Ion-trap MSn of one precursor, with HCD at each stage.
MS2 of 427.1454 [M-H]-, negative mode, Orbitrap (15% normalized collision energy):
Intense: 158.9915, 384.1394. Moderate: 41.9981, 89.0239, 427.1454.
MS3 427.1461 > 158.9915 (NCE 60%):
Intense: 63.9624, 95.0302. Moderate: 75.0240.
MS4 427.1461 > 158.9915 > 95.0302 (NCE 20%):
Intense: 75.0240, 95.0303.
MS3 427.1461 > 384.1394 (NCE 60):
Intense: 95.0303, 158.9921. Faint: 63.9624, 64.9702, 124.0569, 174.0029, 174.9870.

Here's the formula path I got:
C18H24FN4O5S- -(CHNO)-> C17H23FN3O4S-
1. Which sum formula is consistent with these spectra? C18H25FN4O5S
2. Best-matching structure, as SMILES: NC(=O)N1CCCC(CNC(=O)C2CC(O)CN2S(=O)(=O)c2ccc(F)cc2)C1
